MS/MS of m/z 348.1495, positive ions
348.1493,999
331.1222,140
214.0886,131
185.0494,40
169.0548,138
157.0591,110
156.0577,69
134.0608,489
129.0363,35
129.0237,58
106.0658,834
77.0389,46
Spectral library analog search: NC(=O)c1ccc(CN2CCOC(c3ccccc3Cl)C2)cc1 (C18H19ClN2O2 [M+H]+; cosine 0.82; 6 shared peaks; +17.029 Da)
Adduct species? [M+H]+
MONOISOTOPIC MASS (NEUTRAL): 347.1416
Candidate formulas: C16H18F5N3 (+0.4 ppm), C16H21N5O2S (+1.8 ppm), C23H22ClN (-5.3 ppm), C9H21F3N7O2P (-7.0 ppm), C20H23ClFNO (-8.6 ppm); 65 CHNOPSFCl formulas within 10 ppm
What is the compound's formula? C16H21N5O2S
Precursor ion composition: C16H22N5O2S+
What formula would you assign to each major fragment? 331.1222 C16H19N4O2S+; 134.0608 C8H8NO+; 106.0658 C7H8N+
Assigned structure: CCn1c(SCc2ccc(C(N)=O)cc2)nnc1N1CCOCC1
Identified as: 4-({[4-ethyl-5-(morpholin-4-yl)-4H-1,2,4-triazol-3-yl]sulfanyl}methyl)benzamide
Which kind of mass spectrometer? Bruker timsTOF Pro 2
Collision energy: stepped 20/40/60 eV
CCS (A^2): 173.4
